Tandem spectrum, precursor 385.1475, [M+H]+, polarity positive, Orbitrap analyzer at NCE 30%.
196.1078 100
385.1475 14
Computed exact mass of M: 384.1409. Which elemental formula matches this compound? C17H19F3N4O3. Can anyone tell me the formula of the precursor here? C17H20F3N4O3+. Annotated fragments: 196.1078 C9H14N3O2+. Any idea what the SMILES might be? CN1C(=O)NC2(CCN(CC(=O)Nc3ccccc3C(F)(F)F)CC2)C1=O.
